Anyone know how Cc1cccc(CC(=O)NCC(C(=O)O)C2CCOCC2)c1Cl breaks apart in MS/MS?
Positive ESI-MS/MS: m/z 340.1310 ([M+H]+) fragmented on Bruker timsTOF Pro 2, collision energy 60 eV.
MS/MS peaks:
ion at 67.0550, 6 = C5H7+ | ion at 77.0392, 22 = C6H5+ | ion at 79.0546, 5 = C6H7+ | ion at 81.0703, 3 = C6H9+ | ion at 83.0496, 10 = C5H7O+ | ion at 91.0547, 7 = C7H7+ | ion at 93.0703, 3 = C7H9+ | ion at 95.0496, 39 = C6H7O+ | ion at 97.0655, 5 = C6H9O+ | ion at 103.0546, 32 = C8H7+
ion at 139.0313, 100 = C8H8Cl+
CCS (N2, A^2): 174.7
